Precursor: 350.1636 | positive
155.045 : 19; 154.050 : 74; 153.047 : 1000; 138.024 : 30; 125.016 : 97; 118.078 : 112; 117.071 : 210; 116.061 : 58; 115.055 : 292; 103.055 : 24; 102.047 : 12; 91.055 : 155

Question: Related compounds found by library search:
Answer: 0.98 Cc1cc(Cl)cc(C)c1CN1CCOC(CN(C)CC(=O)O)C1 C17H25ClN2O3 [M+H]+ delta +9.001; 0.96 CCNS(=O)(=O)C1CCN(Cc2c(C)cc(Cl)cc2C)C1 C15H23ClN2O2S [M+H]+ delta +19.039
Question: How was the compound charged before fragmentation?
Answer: [M+H]+
Question: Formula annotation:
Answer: C18H24ClN3O2
Question: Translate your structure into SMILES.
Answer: Cc1noc(C(NCc2c(C)cc(Cl)cc2C)C2CCOCC2)n1
Question: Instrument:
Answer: Bruker timsTOF Pro 2
Question: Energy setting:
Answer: 60 eV
Question: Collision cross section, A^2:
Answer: 181.3
